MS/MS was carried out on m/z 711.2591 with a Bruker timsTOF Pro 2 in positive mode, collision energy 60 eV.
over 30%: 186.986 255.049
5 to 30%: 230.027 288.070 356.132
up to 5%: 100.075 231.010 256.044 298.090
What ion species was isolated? [2M+H]+. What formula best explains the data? C17H22FNO4S. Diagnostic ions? 100.075 = methylene-morpholinium. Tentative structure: CC1COCCN1C(=O)c1cc(S(=O)(=O)C2CCCC2)ccc1F.
